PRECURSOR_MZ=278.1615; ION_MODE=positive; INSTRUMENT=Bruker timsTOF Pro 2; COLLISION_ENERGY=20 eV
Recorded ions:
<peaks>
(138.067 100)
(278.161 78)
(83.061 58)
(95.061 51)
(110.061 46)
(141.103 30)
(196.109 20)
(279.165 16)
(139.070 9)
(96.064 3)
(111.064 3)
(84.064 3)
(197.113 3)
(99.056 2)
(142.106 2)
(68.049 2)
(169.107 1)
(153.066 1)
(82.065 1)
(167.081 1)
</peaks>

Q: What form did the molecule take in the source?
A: [M+H]+
Q: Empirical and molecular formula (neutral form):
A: C13H19N5O2
Q: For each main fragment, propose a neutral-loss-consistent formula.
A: 196.109 C9H14N3O2+, 141.103 C7H13N2O+, 138.067 C6H8N3O+, 110.061 C6H8NO+, 95.061 C5H7N2+, 83.061 C4H7N2+
Q: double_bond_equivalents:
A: 7
Q: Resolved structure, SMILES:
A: Cc1noc(C)c1CN(C)C(=O)NCc1cnn(C)c1
